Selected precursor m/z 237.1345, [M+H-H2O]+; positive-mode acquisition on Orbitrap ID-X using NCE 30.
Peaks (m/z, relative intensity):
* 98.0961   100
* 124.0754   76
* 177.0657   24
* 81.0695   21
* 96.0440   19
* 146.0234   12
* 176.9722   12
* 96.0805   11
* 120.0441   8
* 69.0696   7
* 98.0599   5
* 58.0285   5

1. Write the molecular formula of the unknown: C11H18N4O3
2. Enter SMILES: Cc1nc(CNC(=O)N2CCCC(C)(O)C2)no1
